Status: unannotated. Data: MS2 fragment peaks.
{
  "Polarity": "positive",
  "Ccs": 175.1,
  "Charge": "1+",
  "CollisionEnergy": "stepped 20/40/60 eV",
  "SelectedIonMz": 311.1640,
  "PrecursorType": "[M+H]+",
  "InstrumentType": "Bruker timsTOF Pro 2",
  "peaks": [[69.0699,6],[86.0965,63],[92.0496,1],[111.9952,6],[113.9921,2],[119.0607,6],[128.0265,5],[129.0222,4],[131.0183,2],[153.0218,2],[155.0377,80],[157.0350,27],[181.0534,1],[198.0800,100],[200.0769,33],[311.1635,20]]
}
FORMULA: C15H23ClN4O
RDBE: 6
SMILES: CCC(C)C(N)C(=O)N1CCN(c2ncccc2Cl)CC1
NAME: (2S,3S)-2-amino-1-[4-(3-chloropyridin-2-yl)piperazin-1-yl]-3-methylpentan-1-one
